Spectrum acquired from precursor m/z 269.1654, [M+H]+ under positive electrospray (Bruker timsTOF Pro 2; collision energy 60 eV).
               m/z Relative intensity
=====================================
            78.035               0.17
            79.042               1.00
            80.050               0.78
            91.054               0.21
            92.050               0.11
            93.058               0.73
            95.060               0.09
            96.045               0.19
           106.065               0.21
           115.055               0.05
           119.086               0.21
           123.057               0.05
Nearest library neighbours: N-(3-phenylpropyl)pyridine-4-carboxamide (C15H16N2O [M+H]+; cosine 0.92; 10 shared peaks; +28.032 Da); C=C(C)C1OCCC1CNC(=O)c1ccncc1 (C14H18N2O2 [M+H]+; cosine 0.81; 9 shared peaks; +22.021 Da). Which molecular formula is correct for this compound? C17H20N2O. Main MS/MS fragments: 119.086 C9H11+; 91.054 C7H7+; 80.050 C5H6N+; 79.042 C5H5N+; 78.035 C5H4N+. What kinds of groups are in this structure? amide; benzene ring; pyridine. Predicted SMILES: Cc1ccc(CCCNC(=O)c2ccncc2)c(C)c1.
